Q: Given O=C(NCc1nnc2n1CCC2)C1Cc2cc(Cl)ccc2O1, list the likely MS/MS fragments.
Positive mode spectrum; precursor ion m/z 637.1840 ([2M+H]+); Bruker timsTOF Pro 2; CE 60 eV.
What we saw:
Medium (5-30%): 110.0720
Strong (above 30% of base peak): 319.0957 / 139.0985 / 122.0720
Collision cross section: 232.4
